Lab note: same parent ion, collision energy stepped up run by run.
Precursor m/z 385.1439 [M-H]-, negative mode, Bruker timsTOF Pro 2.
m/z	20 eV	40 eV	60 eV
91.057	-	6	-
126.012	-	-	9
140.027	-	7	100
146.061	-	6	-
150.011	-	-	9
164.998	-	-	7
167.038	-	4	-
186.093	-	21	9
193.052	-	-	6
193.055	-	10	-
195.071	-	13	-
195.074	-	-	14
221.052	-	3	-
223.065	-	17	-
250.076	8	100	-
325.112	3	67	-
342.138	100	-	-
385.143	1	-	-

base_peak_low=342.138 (C19H21ClN3O-); base_peak_high=140.027 (C7H7ClN-)
{"fragments": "342.138 C19H21ClN3O-, 325.112 C19H18ClN2O-, 250.076 C12H13ClN3O-, 223.065 C11H12ClN2O-, 195.071 C10H12ClN2-, 193.055 C10H10ClN2-, 186.093 C12H12NO-, 140.027 C7H7ClN-", "formula": "C20H23ClN4O2", "name": "2-(carbamoylamino)-N-[1-(4-chlorophenyl)pyrrolidin-3-yl]-3-phenylpropanamide", "smiles": "NC(=O)NC(Cc1ccccc1)C(=O)NC1CCN(c2ccc(Cl)cc2)C1"}
